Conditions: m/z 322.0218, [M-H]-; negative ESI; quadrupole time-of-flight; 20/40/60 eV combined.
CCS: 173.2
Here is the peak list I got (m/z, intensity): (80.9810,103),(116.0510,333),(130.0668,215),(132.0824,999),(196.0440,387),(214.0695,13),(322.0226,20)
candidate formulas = C14H13NO4S2 (+1.5 ppm), C10H12F2N3O3PS (-4.4 ppm), C16H7FN3O2P (+9.6 ppm); 82 CHNOPSFCl formulas within 10 ppm
formula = C14H13NO4S2
fragments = 196.0440 C9H10NO2S-, 132.0824 C9H10N-, 116.0510 C8H6N-
rdbe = 9
smiles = CC1Cc2ccccc2N1S(=O)(=O)c1cc(C(=O)O)cs1
